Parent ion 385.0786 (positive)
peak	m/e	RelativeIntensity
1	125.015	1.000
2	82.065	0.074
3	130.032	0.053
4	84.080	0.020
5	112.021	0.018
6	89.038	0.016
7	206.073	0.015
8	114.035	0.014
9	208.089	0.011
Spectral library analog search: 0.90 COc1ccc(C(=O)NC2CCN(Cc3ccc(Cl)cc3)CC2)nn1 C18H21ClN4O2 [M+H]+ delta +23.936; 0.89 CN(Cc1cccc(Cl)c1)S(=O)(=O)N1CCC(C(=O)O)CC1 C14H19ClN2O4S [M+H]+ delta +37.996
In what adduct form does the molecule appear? [M+H]+
Neutral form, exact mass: 384.0711
Which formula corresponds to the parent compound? C17H18ClFN2O3S
Annotate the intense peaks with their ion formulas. 130.032 C5H8NOS+; 82.065 C5H8N+
How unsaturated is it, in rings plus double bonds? 9
What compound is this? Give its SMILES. O=S(=O)(Cc1cccc(Cl)c1)N1CCC(COc2ccc(F)cn2)C1
Name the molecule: 2-({1-[(3-chlorophenyl)methanesulfonyl]pyrrolidin-3-yl}methoxy)-5-fluoropyridine
Instrument: Orbitrap ID-X
Energy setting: NCE 60%
